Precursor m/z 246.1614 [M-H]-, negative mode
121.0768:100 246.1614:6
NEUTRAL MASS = 247.1685
FORMULA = C14H21N3O
FRAGMENTS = 121.0768 C7H9N2-
SMILES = C(C)C1(CNC(=O)Nc2c(C)cncc2C)CC1
NAME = 1-(3,5-dimethylpyridin-4-yl)-3-[(1-ethylcyclopropyl)methyl]urea
INSTRUMENT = Bruker timsTOF Pro 2
COLLISION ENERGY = stepped 20/40/60 eV
CCS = 163.8
